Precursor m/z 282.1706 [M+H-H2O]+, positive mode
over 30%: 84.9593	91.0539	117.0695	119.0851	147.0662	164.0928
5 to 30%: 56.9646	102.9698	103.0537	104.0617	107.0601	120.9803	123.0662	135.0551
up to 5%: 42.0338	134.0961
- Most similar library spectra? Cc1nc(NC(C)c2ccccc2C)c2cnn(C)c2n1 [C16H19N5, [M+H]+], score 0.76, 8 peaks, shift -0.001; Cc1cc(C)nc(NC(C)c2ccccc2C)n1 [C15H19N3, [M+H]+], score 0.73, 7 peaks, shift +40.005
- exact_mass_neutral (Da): 299.1746
- Formula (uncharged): C16H21N5O
- What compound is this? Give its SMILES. Cn1ccc(-c2[nH]ncc2C(=O)NC2CC23CCCCC3)n1
- MS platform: Orbitrap ID-X
- Collision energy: 60% (normalized)
